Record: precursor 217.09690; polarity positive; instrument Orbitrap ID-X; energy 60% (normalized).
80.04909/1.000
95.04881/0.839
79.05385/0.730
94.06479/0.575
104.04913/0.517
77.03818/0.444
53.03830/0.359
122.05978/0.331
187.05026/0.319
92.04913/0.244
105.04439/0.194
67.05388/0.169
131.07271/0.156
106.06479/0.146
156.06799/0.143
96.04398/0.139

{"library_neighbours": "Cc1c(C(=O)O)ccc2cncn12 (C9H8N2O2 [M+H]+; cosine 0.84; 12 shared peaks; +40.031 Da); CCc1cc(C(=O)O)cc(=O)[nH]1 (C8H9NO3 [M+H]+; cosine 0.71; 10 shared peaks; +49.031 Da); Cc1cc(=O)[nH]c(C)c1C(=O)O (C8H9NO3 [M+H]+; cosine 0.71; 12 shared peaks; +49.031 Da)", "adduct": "[M+H]+", "formula": "C12H12N2O2", "fragments": "187.05026 C10H7N2O2+; 156.06799 C10H8N2+", "smiles": "Cc1c(C(=O)O)ccc2cnc(C3CC3)n12", "name": "3-cyclopropyl-5-methylimidazo[1,5-a]pyridine-6-carboxylic acid"}
